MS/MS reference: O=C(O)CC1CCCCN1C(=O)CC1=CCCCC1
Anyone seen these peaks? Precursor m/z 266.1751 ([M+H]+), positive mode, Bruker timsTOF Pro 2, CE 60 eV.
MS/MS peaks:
77.0390 : 3; 79.0545 : 9; 81.0703 : 7; 82.0657 : 3; 84.0814 : 100; 91.0550 : 4; 93.0701 : 4; 95.0862 : 17; 128.0715 : 6
Collision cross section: 162.3
